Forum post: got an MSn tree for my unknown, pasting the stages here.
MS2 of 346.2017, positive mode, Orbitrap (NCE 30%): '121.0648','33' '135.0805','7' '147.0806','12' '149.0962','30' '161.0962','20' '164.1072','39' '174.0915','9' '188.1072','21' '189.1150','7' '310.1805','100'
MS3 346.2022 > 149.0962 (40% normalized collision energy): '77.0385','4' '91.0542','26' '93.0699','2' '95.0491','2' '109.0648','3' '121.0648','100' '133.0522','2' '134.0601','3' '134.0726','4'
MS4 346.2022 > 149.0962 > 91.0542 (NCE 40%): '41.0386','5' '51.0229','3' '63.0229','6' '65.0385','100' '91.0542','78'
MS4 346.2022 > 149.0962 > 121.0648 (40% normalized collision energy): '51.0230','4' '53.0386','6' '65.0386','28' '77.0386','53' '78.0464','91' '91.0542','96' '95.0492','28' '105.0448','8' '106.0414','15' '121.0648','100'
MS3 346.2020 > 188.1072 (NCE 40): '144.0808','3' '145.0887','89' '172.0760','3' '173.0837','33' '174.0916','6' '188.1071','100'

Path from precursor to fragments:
C20H28NO4+ -(C10H15NO3)-> C10H13O+ -(C3H6O)-> C7H7+
C20H28NO4+ -(C10H15NO3)-> C10H13O+ -(C2H4)-> C8H9O+
C20H28NO4+ -(C8H14O3)-> C12H14NO+
{"adduct": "[M+H]+", "formula": "C20H27NO4", "smiles": "COc1ccc(C(O)C(C)NC(C)C(O)c2ccc(OC)cc2)cc1"}
